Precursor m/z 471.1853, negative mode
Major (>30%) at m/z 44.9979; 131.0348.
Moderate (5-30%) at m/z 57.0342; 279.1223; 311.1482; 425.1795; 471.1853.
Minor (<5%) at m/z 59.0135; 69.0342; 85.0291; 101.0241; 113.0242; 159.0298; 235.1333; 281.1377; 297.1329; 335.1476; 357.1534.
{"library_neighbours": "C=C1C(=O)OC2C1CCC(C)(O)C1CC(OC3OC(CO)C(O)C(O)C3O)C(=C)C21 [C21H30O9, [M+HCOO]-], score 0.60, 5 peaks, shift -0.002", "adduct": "[M+HCOO]-", "formula": "C21H30O9", "fragments": "425.1795 C21H29O9-, 311.1482 C16H23O6-, 279.1223 C15H19O5-, 131.0348 C5H7O4-, 44.9979 CHO2-", "smiles": "C=C(C(=O)OC1CC2(C)C(O)CCC(C=O)C2C(O)C1C(=C)C(=O)OC)C(O)CO", "instrument": "Orbitrap ID-X", "collision_energy": "NCE 15/20/60 merged"}
